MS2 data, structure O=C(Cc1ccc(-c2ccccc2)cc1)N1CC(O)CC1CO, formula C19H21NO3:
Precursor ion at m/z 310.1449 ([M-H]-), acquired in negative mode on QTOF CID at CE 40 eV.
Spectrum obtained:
Mass	I(rel)	label
78.0351	3	C5H4N-
96.0465	8	C5H6NO-
167.0856	100	C13H11-
168.0827	4	C12H10N-
193.0654	35	C14H9O-
268.1490	3
CCS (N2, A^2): 182.9
